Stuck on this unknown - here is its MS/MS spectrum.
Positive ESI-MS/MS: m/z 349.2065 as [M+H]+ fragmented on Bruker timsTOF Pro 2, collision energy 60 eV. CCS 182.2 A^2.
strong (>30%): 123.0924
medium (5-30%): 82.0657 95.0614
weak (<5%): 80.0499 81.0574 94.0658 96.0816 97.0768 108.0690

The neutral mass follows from [M+H]+ as 349.2065 - 1.0073 = 348.1992 Da.
Mass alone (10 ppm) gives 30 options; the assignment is C18H28N4OS, error +2.4 ppm, RDBE 7.
Main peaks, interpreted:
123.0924 C7H11N2+, loss of C11H18N2OS
108.0690 C6H8N2+, loss of C12H21N2OS
95.0614 C5H7N2+, loss of C13H22N2OS
82.0657 C5H8N+, loss of C13H21N3OS
Each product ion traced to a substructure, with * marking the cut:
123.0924 *Cc1cn(C)nc1CC
108.0690 *c1cn(C)nc1CC
Compound: CCc1nn(C)cc1CN1CCOC(c2nc(C(C)(C)C)cs2)C1; Formula: C18H28N4OS
